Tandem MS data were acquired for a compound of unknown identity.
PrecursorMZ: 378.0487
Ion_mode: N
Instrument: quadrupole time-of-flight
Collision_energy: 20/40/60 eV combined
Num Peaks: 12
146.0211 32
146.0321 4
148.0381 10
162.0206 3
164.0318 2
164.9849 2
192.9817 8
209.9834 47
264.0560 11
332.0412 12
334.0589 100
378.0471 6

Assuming [M+HCOO]-, what neutral mass results? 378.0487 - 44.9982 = 333.0505 Da.
Of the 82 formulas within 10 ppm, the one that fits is C11H10F3N5O2S (-0.7 ppm, RDBE 8).
My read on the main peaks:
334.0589 C11H11F3N5O2S-, loss of CO2
332.0412 C11H9F3N5O2S-, loss of formic acid from the adduct (CH2O2)
264.0560 C10H10N5O2S-, loss of C2HF3O2
148.0381 C6H5F3N-, loss of C6H6N4O4S
Observed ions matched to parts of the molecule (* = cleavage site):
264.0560 *c1ccc(S(=O)(=O)N2CCn3cnnc3C2)cn1
148.0381 *c1ccc(C(F)(F)F)nc1
This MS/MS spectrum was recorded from n12cnnc1CN(S(=O)(=O)c1ccc(C(F)(F)F)nc1)CC2, which has the formula C11H10F3N5O2S.
